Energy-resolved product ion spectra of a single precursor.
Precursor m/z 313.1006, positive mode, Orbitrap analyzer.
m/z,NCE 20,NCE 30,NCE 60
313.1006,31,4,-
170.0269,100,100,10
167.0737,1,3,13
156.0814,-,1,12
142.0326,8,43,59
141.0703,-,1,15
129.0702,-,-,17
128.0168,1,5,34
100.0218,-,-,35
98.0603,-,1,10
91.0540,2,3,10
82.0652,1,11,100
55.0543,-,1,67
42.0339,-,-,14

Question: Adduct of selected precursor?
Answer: [M+H]+
Question: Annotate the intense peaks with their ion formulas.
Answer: 170.0269 C7H8NO2S+; 167.0737 C12H9N+; 156.0814 C11H10N+; 142.0326 C6H8NOS+; 129.0702 C10H9+; 128.0168 C5H6NOS+; 100.0218 C4H6NS+; 98.0603 C5H8NO+
Question: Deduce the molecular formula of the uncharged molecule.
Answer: C17H16N2O2S
Question: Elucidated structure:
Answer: Cc1nc(SCC(=O)Nc2cccc3ccccc23)oc1C
